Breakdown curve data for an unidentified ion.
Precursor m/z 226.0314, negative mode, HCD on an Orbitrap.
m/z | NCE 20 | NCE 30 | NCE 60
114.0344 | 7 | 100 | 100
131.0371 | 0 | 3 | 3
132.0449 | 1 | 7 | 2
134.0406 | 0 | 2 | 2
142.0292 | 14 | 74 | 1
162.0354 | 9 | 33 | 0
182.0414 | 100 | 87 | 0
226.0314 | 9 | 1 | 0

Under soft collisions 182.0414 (C9H6F2NO-) leads; under hard collisions 114.0344 (C8H4N-) leads.
Adduct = [M-H]-
Fragments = 182.0414 C9H6F2NO-; 162.0354 C9H5FNO-; 142.0292 C9H4NO-; 114.0344 C8H4N-
Formula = C10H7F2NO3
Smiles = O=C(O)c1cc2c(OC(F)F)cccc2[nH]1
